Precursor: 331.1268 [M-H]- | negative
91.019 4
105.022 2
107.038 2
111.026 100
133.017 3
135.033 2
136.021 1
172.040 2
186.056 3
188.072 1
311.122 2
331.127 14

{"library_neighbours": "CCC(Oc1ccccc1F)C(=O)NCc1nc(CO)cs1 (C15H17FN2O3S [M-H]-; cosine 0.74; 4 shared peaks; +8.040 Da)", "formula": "C18H18F2N2O2", "fragments": "111.026 C6H4FO-; 91.019 C6H3O-", "smiles": "O=C(NCC1CCN(c2ccccc2F)C1)c1ccc(O)cc1F", "instrument": "Bruker timsTOF Pro 2", "collision_energy": "40 eV", "ccs": "185.4"}
